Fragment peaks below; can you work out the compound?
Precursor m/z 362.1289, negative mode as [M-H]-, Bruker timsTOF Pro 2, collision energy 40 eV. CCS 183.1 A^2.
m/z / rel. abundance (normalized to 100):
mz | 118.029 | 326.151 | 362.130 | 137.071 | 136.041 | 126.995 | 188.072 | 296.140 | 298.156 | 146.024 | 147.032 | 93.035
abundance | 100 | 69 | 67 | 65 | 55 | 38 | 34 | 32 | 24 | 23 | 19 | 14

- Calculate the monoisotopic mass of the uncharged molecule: 363.1350
- Precursor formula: C18H21ClN3O3-
- For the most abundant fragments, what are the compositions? 326.151 C18H20N3O3-; 298.156 C17H20N3O2-; 296.140 C17H18N3O2-; 188.072 C11H10NO2-; 137.071 C7H9N2O-; 136.041 C7H6NO2-; 126.995 C6H4ClO-; 118.029 C7H4NO-
- Composition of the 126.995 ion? C6H4ClO-
- Annotated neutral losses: ClH (hydrogen chloride) to 326.151
- Assigned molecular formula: C18H22ClN3O3
- double_bond_equivalents: 9
- Predicted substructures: amide, phenol, benzene ring, pyrazole, aryl chloride
- Predicted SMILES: Cc1nn(C)c(C)c1C1OCCC1CNC(=O)c1cc(O)ccc1Cl
